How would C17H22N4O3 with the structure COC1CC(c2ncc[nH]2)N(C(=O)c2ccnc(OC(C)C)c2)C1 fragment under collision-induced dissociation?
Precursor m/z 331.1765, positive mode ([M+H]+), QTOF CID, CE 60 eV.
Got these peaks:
78.035 15 C5H4N+
94.030 48 C5H4NO+
95.061 10 C5H7N2+
117.046 3 C7H5N2+
119.061 100 C7H7N2+
122.024 36 C6H4NO2+
123.056 2 C6H7N2O+
145.041 3 C8H5N2O+
